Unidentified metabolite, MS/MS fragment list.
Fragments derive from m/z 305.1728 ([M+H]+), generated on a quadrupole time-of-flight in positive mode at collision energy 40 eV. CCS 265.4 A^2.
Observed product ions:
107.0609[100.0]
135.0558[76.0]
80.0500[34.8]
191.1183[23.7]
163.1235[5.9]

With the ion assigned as [M+H]+, the free molecule has mass 305.1728 - 1.0073 = 304.1655.
23 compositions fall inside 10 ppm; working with C14H20N6O2 (+2.5 ppm; RDBE 8).
The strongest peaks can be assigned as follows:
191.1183 C11H15N2O+, loss of C3H6N4O
163.1235 C10H15N2+, loss of C4H6N4O2
135.0558 C7H7N2O+, loss of C7H14N4O
107.0609 C6H7N2+, loss of C8H14N4O2
Structural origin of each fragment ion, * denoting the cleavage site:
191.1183 *C(=O)c1cnn(C(C)CC)c1C1CC1
163.1235 *c1cnn(C(C)CC)c1C1CC1
135.0558 *C(=O)c1cnn(*)c1C1CC1
107.0609 *c1cnn(*)c1C1CC1
Note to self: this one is CCC(C)n1ncc(C(=O)Nc2n[nH]c(OC)n2)c1C1CC1, C14H20N6O2.
The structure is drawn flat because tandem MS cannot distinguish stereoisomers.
